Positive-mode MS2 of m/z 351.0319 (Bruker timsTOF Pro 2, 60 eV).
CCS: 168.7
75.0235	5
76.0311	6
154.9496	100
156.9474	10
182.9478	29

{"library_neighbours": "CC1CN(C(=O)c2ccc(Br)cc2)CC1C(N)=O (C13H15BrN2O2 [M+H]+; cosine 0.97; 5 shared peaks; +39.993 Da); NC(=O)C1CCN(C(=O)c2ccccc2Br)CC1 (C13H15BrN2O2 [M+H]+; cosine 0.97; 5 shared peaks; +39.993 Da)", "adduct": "[M+H]+", "formula": "C13H14BrF3N2O", "smiles": "NC1CCC(C(F)(F)F)N(C(=O)c2cccc(Br)c2)C1", "name": "1-(3-bromobenzoyl)-6-(trifluoromethyl)piperidin-3-amine"}
